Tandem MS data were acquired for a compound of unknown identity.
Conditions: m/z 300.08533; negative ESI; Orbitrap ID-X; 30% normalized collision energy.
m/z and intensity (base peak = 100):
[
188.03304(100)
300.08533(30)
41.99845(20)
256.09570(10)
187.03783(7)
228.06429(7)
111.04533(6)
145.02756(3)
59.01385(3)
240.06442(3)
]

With [M-H]- as the ion type, we get M = 300.08533 + 1.0073 = 301.0926.
Mass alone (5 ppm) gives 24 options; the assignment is C14H14F3NO3, error +0.1 ppm, RDBE 7.
Observed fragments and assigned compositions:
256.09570 C13H13F3NO-, loss of carbon dioxide (CO2)
228.06429 C11H9F3NO-, loss of C3H4O2
188.03304 C8H5F3NO-, loss of C6H8O2
145.02756 C7H4F3-, loss of C7H9NO3
111.04533 C6H7O2-, loss of C8H6F3NO
59.01385 C2H3O2-, loss of C12H10F3NO; acetate or sugar cross-ring ion
41.99845 CNO-, loss of C13H13F3O2; cyanate
Portions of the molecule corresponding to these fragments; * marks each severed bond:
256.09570 *CC1(NC(=O)c2cccc(C(F)(F)F)c2)CCC1
188.03304 *NC(=O)c1cccc(C(F)(F)F)c1
145.02756 *c1cccc(C(F)(F)F)c1
111.04533 *C1(CC(=O)O)CCC1
What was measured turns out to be O=C(O)CC1(NC(=O)c2cccc(C(F)(F)F)c2)CCC1, i.e. C14H14F3NO3.
